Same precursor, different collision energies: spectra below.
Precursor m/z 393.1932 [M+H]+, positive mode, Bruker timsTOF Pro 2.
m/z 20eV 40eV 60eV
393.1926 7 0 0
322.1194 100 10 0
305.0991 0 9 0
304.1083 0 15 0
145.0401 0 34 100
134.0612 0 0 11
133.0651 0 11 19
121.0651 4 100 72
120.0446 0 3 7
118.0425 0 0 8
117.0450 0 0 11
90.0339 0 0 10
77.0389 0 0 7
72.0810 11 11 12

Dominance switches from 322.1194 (C18H16N3O3+) to 145.0401 (C8H5N2O+) across the collision energy range.
{"fragments": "322.1194 C18H16N3O3+, 304.1083 C18H14N3O2+, 145.0401 C8H5N2O+, 134.0612 C8H8NO+, 133.0651 C9H9O+, 121.0651 C8H9O+, 117.0450 C7H5N2+, 72.0810 C4H10N+", "formula": "C22H24N4O3", "smiles": "COc1ccc(C(CNC(=O)c2nc3ccccc3c(=O)[nH]2)N2CCCC2)cc1"}
